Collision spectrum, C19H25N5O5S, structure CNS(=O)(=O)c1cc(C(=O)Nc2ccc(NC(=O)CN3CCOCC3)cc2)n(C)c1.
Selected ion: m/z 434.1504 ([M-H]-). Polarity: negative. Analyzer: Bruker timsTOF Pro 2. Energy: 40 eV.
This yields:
**DOMINANT** 260.1047 173.0394 133.0411
**INTERMEDIATE** 434.1507 144.0122 230.0932
**MINOR** 80.0511
